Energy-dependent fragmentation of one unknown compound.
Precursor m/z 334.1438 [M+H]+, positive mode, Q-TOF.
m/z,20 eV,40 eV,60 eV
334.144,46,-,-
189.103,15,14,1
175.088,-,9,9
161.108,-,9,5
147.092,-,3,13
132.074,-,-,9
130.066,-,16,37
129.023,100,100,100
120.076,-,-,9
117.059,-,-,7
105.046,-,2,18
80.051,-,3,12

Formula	C16H20ClN5O
Smiles	Cn1ncc(Cl)c1CNCC1CC(=O)N(C)C1c1ccncc1
